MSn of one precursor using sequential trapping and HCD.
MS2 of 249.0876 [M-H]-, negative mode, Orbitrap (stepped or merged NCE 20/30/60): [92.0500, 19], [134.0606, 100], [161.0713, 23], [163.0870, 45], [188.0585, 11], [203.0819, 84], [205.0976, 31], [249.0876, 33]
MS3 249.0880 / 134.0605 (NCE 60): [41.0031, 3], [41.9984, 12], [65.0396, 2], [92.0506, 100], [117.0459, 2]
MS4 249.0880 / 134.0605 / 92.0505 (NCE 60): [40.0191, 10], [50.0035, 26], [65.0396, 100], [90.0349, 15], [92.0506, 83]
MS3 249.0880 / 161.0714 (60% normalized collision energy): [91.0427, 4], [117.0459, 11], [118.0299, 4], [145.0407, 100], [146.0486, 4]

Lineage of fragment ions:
C12H13N2O4-, minus C4H5NO3 gives C8H8NO-, minus C2H2O gives C6H6N-
C12H13N2O4-, minus C3H4O3 gives C9H9N2O-
1. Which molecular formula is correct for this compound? C12H14N2O4
2. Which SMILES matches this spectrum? CC(=O)Nc1ccc(C(=O)N(C)CC(=O)O)cc1
